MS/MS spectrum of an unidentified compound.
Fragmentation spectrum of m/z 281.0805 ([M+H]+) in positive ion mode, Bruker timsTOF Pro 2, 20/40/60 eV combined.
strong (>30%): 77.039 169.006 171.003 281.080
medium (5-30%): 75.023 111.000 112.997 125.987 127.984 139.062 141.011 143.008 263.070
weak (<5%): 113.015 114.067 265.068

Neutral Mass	280.0727
Precursor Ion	C12H14ClN4O2+
Fragments	263.070 C12H12ClN4O+, 169.006 C8H6ClO2+, 141.011 C7H6ClO+, 139.062 C5H7N4O+, 113.015 C6H6Cl+, 111.000 C6H4Cl+, 77.039 C6H5+, 75.023 C6H3+
Neutral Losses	H2O (water) to 263.070
Diagnostic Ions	77.039 = phenyl
Formula	C12H13ClN4O2
Rdbe	8
Groups	amide; methoxy; benzene ring; aryl chloride
Name	4-chloro-N-(1,3-dimethyl-1H-1,2,4-triazol-5-yl)-3-methoxybenzamide
Smiles	COc1cc(C(=O)Nc2nc(C)nn2C)ccc1Cl
